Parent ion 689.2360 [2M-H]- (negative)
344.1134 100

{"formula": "C18H19NO6", "precursor_ion": "C36H37N2O12-", "fragments": "344.1134 C18H18NO6-", "instrument": "Bruker timsTOF Pro 2", "collision_energy": "20 eV", "ccs": "255.7"}
